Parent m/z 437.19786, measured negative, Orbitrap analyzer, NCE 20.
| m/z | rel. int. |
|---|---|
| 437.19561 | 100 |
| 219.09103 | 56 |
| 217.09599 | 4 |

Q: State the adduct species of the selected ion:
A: [M-H]-
Q: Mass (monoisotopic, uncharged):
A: 438.2056
Q: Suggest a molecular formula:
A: C27H26N4O2
Q: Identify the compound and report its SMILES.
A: COCCn1cc(C(=O)NC(Cc2ccccc2)c2nc3ccccc3[nH]2)c2ccccc21
